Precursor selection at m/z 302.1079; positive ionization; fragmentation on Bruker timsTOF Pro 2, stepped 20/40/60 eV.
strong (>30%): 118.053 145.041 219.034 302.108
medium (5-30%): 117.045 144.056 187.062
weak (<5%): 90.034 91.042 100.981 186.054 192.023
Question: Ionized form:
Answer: [M+H]+
Question: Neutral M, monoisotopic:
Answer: 301.0997
Question: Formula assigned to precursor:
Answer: C14H16N5OS+
Question: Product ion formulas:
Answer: 145.041 C8H5N2O+, 144.056 C8H6N3+, 118.053 C7H6N2+, 117.045 C7H5N2+
Question: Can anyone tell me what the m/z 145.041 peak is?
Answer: C8H5N2O+
Question: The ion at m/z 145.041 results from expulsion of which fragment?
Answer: C6H11N3S
Question: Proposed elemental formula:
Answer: C14H15N5OS
Question: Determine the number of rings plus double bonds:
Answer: 10
Question: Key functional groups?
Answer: amide; benzene ring; imidazole
Question: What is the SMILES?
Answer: CC(C)(C)c1nsc(NC(=O)c2ccc3[nH]cnc3c2)n1
